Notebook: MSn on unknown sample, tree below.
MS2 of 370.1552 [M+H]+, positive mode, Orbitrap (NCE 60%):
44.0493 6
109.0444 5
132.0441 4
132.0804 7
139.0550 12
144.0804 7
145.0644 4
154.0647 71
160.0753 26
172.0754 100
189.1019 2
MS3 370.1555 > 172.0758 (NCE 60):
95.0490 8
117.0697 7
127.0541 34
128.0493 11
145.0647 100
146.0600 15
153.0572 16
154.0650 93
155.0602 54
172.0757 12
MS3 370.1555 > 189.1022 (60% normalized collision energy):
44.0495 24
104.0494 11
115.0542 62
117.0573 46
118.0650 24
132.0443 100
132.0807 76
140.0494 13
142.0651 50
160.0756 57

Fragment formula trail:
C20H21FN3O3+ -(C9H11FN2O2)-> C11H10NO+
C20H21FN3O3+ -(C9H8FNO2)-> C11H13N2O+
Question: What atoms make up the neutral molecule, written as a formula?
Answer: C20H20FN3O3
Question: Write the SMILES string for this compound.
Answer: C(NC(=O)N1CCC2(C1)C(=O)Nc1ccccc12)c1cc(F)cc(OC)c1
